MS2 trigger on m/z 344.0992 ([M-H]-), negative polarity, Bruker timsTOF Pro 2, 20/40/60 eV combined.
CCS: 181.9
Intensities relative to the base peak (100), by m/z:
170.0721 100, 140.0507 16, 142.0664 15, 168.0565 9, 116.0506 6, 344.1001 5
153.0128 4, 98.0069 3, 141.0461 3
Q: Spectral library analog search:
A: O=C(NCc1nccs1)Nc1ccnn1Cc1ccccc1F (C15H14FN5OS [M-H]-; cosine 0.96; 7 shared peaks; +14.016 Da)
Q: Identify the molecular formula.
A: C16H16FN5OS
Q: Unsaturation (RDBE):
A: 11
Q: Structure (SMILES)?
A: c1(NC(=O)NCc2nc(C)cs2)ccnn1Cc1ccccc1F
